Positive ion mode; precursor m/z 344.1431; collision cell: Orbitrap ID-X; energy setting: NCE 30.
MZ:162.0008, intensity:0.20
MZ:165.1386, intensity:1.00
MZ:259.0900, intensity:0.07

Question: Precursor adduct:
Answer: [M+H]+
Question: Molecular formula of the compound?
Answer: C18H21N3O2S
Question: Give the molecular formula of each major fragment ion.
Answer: 259.0900 C14H15N2OS+; 165.1386 C10H17N2+; 162.0008 C8H4NOS+
Question: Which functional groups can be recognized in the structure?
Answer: amide; lactam; benzene ring; piperidine; thiazole
Question: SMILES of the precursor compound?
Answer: C1CCCN(C(=O)c2ccc3scnc3c2)C1CN1CCCC1=O
